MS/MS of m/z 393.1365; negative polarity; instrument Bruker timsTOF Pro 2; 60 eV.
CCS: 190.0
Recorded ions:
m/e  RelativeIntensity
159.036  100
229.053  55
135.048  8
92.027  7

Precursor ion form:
[M-H]-
Determine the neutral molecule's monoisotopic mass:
394.1441
Candidate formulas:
C21H19FN4O3 (-0.9 ppm), C16H20ClFN8O (+1.3 ppm), C23H23ClN2O2 (-2.6 ppm), C12H24FN8O2PS (-6.8 ppm); 146 CHNOPSFCl formulas within 10 ppm
Formula:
C21H19FN4O3
Main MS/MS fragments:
229.053 C11H6FN4O-
Double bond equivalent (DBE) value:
14
Structure, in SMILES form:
O=c1c2cnn(-c3ccc(F)cc3)c2ncn1CC(O)COCc1ccccc1
